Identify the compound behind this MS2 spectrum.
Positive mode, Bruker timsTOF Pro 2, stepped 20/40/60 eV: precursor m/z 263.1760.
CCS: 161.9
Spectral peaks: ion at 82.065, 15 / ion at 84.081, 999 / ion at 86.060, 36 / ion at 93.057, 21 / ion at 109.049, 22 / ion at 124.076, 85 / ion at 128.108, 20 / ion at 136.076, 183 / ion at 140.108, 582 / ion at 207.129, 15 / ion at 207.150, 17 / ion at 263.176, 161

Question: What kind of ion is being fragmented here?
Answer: [M+H]+
Question: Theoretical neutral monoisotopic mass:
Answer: 262.1681
Question: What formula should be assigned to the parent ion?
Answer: C15H23N2O2+
Question: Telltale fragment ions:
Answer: 84.081 = tetrahydropyridinium (piperidine type)
Question: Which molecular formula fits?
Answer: C15H22N2O2
Question: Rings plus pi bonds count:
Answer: 6
Question: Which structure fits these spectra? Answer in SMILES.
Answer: CCC(=O)N1CCC(Nc2cccc(OC)c2)CC1
